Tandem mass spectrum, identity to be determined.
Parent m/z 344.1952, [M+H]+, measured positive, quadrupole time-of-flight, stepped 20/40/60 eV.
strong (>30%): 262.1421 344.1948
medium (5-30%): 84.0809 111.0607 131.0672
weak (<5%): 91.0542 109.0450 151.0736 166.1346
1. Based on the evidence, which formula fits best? C17H24F3N3O
2. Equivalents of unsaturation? 6
3. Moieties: amide, pyrrolidine, pyrazole, trifluoromethyl
4. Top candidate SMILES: C(C1CCCN1C(=O)C1CCCCC1C(F)(F)F)n1cc(C)cn1
5. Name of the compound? 4-methyl-1-({1-[2-(trifluoromethyl)cyclohexanecarbonyl]pyrrolidin-2-yl}methyl)-1H-pyrazole
